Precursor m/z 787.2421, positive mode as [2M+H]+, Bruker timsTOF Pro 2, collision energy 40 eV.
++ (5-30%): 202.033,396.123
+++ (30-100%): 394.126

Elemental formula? C18H23N3O3S2. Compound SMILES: Cc1nc(-c2cccc(C(=O)N3CCC(CNS(C)(=O)=O)CC3)c2)cs1.
